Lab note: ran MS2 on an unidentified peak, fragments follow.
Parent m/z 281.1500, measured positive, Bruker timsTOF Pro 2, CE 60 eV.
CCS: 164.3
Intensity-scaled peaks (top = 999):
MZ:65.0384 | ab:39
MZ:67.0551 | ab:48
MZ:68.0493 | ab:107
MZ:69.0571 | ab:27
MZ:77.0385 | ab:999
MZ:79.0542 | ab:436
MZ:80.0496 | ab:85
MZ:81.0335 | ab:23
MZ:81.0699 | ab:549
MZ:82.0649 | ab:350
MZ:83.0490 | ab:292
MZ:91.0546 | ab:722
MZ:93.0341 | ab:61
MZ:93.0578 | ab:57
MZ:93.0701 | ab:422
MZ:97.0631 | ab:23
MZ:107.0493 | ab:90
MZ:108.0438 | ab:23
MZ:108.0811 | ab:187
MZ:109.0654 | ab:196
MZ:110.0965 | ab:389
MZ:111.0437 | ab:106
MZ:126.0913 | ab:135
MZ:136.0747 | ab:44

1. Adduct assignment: [M+H]+
2. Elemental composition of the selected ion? C14H21N2O4+
3. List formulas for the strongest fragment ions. 93.0701 C7H9+; 91.0546 C7H7+; 81.0699 C6H9+; 79.0542 C6H7+; 77.0385 C6H5+
4. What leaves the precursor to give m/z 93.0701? C7H12N2O4
5. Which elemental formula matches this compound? C14H20N2O4
6. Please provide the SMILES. O=C(NC1CC2(C(=O)O)CC12)N1CCC2CCC(O)C21
